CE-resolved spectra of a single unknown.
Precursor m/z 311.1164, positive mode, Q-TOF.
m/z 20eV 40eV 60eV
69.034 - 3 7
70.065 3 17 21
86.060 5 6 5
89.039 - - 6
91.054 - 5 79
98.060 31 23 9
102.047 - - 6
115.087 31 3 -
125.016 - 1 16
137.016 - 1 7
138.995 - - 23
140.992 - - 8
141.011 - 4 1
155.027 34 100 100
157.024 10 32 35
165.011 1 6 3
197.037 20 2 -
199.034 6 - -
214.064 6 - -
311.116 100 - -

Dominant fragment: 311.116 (C15H20ClN2O3+) at low energy, 155.027 (C8H8ClO+) at high energy.
adduct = [M+H]+
fragments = 197.037 C10H10ClO2+; 155.027 C8H8ClO+; 125.016 C7H6Cl+; 115.087 C5H11N2O+; 98.060 C5H8NO+; 91.054 C7H7+; 70.065 C4H8N+
formula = C15H19ClN2O3
smiles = COC(=O)CC(NC(=O)C1CCNC1)c1ccc(Cl)cc1
